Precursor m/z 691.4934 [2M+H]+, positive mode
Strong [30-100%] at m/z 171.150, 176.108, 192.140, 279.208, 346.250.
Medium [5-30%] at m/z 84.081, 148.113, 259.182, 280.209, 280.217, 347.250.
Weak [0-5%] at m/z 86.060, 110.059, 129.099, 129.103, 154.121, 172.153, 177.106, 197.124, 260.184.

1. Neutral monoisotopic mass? 345.2416
2. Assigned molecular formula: C20H31N3O2
3. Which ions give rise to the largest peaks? 346.250 C20H32N3O2+; 279.208 C16H27N2O2+; 176.108 C11H14NO+
4. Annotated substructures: amide, tertiary amine, morpholine, pyrrolidine
5. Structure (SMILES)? CC1CN(C(=O)C2CCC(n3cccc3)CC2)CC1N1CCOCC1
6. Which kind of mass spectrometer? Bruker timsTOF Pro 2
7. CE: 60 eV
8. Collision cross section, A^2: 257.9
